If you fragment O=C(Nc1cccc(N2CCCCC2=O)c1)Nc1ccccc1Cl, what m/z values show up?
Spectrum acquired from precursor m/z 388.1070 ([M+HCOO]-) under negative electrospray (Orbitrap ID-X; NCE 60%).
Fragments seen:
90.0342|0.08 "C6H4N-"
126.0108|1.00
133.0764|0.10
189.1024|0.30
